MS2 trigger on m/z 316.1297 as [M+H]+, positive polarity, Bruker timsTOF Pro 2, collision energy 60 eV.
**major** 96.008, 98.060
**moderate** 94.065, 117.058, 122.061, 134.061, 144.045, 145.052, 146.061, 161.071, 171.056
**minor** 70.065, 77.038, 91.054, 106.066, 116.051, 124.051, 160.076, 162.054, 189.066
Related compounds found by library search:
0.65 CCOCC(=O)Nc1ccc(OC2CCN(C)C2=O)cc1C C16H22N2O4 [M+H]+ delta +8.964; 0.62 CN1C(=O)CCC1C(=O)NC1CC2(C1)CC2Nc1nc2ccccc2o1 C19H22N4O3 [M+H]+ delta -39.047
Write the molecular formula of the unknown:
C16H17N3O4
Assign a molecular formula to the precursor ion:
C16H18N3O4+
Key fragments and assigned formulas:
161.071 C9H9N2O+; 134.061 C8H8NO+; 122.061 C7H8NO+; 98.060 C5H8NO+; 96.008 C4H2NO2+
Functional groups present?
amide, lactam, benzene ring
Elucidated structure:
Cc1cc(OC2CCN(C)C2=O)ccc1NC(=O)c1cocn1
